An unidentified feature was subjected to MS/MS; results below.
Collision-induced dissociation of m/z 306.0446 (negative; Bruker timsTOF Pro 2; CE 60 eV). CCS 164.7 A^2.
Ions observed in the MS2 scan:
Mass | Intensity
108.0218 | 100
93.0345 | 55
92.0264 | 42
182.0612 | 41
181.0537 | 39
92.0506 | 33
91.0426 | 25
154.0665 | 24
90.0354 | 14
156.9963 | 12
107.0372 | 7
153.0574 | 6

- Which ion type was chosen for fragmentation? [M-H]-
- Annotated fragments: 93.0345 C6H5O-; 92.0506 C6H6N-; 92.0264 C6H4O-
- Which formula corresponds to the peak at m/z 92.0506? C6H6N-
- The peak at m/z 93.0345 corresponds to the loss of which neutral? C8H7NO4S
- What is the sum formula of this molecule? C14H13NO5S
- Detected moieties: carboxylic acid, methoxy, aniline nitrogen, sulfonamide, benzene ring
- Structure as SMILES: COc1ccccc1S(=O)(=O)Nc1cccc(C(=O)O)c1
- Compound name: 3-(2-methoxybenzenesulfonamido)benzoic acid
